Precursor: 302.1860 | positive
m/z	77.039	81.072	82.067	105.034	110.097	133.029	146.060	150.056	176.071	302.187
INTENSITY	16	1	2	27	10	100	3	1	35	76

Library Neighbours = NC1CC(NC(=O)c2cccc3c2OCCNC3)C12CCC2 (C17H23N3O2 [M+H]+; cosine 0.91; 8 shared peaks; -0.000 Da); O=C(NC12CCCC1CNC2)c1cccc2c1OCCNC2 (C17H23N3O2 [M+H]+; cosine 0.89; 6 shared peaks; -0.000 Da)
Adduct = [M+H]+
Formula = C17H23N3O2
Smiles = O=C(NC1CCNC12CCC2)c1cccc2c1OCCNC2
Instrument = Bruker timsTOF Pro 2
Collision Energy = 20/40/60 eV combined
Ccs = 175.6
